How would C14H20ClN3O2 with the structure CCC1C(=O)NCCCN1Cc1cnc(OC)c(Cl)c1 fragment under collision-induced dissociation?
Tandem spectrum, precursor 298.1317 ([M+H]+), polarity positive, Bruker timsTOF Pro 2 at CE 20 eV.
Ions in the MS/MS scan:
86.0956(0.03)|141.1026(0.05)|156.0216(1.00)|157.0295(0.03)|227.0944(0.14)|
270.1392(0.04)
